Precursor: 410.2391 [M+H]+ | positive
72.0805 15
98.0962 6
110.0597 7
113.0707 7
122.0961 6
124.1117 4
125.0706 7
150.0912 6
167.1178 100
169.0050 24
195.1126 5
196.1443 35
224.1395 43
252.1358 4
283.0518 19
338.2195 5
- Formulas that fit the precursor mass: C17H33F2N5O2S (-1.2 ppm), C19H31N5O5 (-1.7 ppm), C19H37ClFN3OS (-2.8 ppm), C18H34F2N3O3P (+3.0 ppm); 27 CHNOPSFCl formulas within 5 ppm
- Formula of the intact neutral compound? C19H31N5O5
- What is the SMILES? CCCN1CCC2(CC1)NC(=O)N(CC(=O)N1CCN(C(=O)OCC)CC1)C2=O
- Which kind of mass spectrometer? Orbitrap ID-X
- Which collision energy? NCE 60
